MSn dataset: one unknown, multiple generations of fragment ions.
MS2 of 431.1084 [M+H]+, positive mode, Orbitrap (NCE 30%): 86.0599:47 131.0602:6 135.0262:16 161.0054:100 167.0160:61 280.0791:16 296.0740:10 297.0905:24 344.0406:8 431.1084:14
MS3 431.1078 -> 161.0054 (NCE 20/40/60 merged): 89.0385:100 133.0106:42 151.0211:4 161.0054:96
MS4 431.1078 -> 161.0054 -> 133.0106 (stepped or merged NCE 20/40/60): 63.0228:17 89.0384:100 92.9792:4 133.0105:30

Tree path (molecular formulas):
C21H23N2O4S2+ -(C12H18N2O3S)-> C9H5OS+ -(CO)-> C8H5S+
formula	C21H22N2O4S2
smiles	O=C(NCCc1ccc(S(=O)(=O)N2CCOCC2)cc1)c1cc2ccccc2s1
